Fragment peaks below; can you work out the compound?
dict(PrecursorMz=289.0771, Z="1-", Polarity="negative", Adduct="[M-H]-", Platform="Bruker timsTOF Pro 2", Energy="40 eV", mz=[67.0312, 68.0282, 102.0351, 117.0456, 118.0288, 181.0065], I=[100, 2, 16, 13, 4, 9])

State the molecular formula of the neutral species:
C13H14N4O2S
What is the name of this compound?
3-cyano-N-[1-(1H-pyrazol-1-yl)propan-2-yl]benzene-1-sulfonamide
Suggested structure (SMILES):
CC(Cn1cccn1)NS(=O)(=O)c1cccc(C#N)c1
